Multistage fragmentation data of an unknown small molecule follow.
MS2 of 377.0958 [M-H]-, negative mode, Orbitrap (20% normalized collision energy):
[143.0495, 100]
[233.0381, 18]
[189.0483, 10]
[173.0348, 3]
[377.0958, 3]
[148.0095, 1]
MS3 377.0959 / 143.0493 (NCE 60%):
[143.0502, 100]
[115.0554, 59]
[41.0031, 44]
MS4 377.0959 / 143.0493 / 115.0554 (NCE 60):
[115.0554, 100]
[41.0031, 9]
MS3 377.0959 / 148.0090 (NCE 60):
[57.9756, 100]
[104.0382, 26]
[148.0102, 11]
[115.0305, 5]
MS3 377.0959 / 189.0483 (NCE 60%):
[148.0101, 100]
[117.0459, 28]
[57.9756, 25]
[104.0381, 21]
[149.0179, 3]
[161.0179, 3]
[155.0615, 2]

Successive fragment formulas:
C21H17N2O3S-, minus C14H13O3 gives C7H4N2S-
C21H17N2O3S-, minus C11H8O3 gives C10H9N2S-
{"formula": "C21H18N2O3S", "smiles": "c12ccccc1c(OCCSc1nc3ccccc3n1CC(=O)O)ccc2"}
